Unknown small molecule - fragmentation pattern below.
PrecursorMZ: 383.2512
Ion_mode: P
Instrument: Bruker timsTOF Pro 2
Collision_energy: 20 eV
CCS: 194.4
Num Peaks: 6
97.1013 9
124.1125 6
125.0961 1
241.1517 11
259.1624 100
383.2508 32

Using [M+H]+, the arithmetic 383.2512 - 1.0073 gives 382.2439 Da for M.
There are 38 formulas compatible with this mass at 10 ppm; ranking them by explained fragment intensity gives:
C16H30N8O3 -0.4 ppm, 100%
C18H33F3N2O3 -1.1 ppm, 100%
C21H32F2N2O2 +1.9 ppm, 100%
C17H28F2N8 +9.0 ppm, 100%
The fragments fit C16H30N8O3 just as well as C21H32F2N2O2, but the true formula is C21H32F2N2O2 (+1.9 ppm, RDBE 6).
Fragment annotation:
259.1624 C13H21F2N2O+, loss of C8H12O
241.1517 C13H19F2N2+, loss of C8H14O2
124.1125 C8H14N+, loss of C13H19F2NO2
97.1013 C7H13+, loss of C14H20F2N2O2
Substructures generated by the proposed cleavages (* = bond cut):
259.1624 *N1CCCCC12CC(NC(=O)C1(C(F)F)CC1)C2
124.1125 *C1CC2(CCCCN2*)C1
97.1013 *C(C)C1CCCC1
Verdict: CC(C(=O)N1CCCCC12CC(NC(=O)C1(C(F)F)CC1)C2)C1CCCC1 (formula C21H32F2N2O2).
